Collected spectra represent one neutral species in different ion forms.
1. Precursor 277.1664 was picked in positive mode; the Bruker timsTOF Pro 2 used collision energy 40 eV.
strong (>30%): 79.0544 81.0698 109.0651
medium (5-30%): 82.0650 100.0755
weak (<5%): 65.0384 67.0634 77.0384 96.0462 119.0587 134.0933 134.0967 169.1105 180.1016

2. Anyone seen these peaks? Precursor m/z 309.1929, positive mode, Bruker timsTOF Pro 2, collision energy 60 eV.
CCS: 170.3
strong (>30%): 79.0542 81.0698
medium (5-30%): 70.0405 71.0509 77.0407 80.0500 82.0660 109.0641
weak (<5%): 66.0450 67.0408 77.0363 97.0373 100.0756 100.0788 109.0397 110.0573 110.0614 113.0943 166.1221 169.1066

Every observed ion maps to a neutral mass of 308.1853 from 277.1664 as [M+H-CH3OH]+, 308.1856 from 309.1929 as [M+H]+.
{"formula": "C15H24N4O3", "fragments": "from the [M+H-CH3OH]+ precursor, 109.0651 C7H9O+, 100.0755 C5H10NO+, 82.0650 C5H8N+, 81.0698 C6H9+, 79.0544 C6H7+", "smiles": "c1cn(CC2(O)CCN(C(=O)C3(OC)CCCCC3)C2)nn1"}
